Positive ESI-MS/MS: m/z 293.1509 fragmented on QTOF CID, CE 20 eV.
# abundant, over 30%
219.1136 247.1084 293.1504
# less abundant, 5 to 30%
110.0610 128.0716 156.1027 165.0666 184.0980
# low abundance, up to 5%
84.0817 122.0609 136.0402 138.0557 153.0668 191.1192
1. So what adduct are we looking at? [M+H]+
2. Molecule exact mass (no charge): 292.1423
3. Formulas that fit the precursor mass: C12H21FN2O5 (+0.6 ppm), C18H19F3 (-0.9 ppm), C8H20N8O2S (+2.2 ppm), C15H20N2O4 (+4.5 ppm), C8H17FN8O3 (+9.8 ppm); 24 CHNOPSFCl formulas within 10 ppm
4. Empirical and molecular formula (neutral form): C15H20N2O4
5. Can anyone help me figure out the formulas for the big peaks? 247.1084 C13H15N2O3+, 219.1136 C12H15N2O2+, 165.0666 C8H9N2O2+
6. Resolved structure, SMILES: CCOC(=O)C1CCN(C(=O)c2cc(C3CC3)on2)CC1
7. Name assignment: ethyl 1-(5-cyclopropyl-1,2-oxazole-3-carbonyl)piperidine-4-carboxylate
